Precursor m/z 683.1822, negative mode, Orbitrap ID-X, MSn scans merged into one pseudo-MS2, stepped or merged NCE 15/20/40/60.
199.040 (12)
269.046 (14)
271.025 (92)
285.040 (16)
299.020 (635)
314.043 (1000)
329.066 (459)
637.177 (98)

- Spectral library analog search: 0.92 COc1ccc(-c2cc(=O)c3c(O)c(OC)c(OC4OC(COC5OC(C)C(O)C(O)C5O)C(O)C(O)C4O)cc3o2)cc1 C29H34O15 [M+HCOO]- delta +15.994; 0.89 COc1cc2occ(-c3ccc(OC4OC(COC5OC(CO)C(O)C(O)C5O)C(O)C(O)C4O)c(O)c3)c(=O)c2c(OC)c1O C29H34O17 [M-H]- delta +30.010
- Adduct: [M+HCOO]-
- Formula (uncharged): C29H34O16
- Formula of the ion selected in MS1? C30H35O18-
- Top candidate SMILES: COc1cc(O)c2c(=O)c(OC3OC(COC4OC(C)C(O)C(O)C4O)C(O)C(O)C3O)c(-c3ccc(OC)c(O)c3)oc2c1
- Exam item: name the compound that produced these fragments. Ombuoside
- What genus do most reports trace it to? Gynostemma
